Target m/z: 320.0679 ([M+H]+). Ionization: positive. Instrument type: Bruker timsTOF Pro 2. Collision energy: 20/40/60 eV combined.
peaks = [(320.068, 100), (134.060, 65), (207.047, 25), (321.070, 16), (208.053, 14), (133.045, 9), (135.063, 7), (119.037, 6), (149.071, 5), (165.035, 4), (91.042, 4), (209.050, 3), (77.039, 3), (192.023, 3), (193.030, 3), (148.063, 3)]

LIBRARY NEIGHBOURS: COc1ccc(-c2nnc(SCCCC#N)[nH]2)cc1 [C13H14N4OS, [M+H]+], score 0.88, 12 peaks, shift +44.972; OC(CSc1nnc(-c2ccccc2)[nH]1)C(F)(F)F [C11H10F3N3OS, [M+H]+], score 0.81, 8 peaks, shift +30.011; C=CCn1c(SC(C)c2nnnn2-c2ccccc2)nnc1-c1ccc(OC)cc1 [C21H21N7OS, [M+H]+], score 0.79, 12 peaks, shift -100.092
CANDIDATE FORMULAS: C12H12F3N3O2S (+1.2 ppm), C9H10F5N3O4 (+4.6 ppm), C13H13F3NO3P (+6.6 ppm), C11H10N7O3P (+7.4 ppm), C10H16ClF2NO6 (-8.8 ppm); 72 CHNOPSFCl formulas within 10 ppm
FORMULA: C12H12F3N3O2S
FRAGMENTS: 208.053 C9H10N3OS+; 77.039 C6H5+
SMILES: COc1ccc(-c2nnc(SCC(O)C(F)(F)F)[nH]2)cc1
